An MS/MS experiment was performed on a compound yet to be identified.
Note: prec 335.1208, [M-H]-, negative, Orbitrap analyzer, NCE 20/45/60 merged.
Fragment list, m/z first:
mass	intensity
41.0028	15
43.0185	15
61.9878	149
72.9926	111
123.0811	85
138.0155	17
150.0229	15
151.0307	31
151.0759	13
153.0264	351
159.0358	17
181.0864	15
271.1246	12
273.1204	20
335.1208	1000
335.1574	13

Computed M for [M-H]-: 335.1208 + 1.0073 = 336.1281
Elemental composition C17H18F2N2O3 (-1.4 ppm, RDBE 9), picked from 33 formulas within 5 ppm.
Going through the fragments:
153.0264 C7H3F2N2-, loss of C10H14O3
123.0811 C8H11O-, loss of C9H6F2N2O2
72.9926 C2HO3-, loss of C15H16F2N2
What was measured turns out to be N#Cc1cc(F)c(N2CCC(C3CCC(C(=O)O)O3)CC2)c(F)c1, i.e. C17H18F2N2O3.
